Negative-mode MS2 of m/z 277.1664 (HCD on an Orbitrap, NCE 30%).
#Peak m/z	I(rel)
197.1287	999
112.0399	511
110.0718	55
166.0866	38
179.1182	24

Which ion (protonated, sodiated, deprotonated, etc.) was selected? [M-H]-
What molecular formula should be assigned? C14H22N4O2
What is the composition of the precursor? C14H21N4O2-
Which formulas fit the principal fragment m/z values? 197.1287 C10H17N2O2-, 166.0866 C9H12NO2-, 112.0399 C5H6NO2-, 110.0718 C5H8N3-
RDBE: 6
Give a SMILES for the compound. CN(Cc1ccn[nH]1)C(=O)CCC(=O)NC1CCCC1
